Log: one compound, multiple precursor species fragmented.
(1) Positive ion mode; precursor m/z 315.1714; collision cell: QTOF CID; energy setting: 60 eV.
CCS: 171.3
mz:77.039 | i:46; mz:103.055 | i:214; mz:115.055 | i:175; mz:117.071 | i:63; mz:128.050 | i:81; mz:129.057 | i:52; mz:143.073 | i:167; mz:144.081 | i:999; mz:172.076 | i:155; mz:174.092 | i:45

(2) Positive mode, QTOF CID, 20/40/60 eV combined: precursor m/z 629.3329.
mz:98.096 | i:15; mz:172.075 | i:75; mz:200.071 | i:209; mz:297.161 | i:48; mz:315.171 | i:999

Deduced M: 314.1641 from 315.1714 as [M+H]+; 314.1628 from 629.3329 as [2M+H]+.
Formula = C18H22N2O3
Fragments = from the [M+H]+ precursor, 172.076 C11H10NO+, 144.081 C10H10N+, 143.073 C10H9N+, 129.057 C9H7N+, 128.050 C9H6N+
Smiles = Cc1c(C(=O)N2CCCC(C)(O)C2)c2ccccc2n(C)c1=O
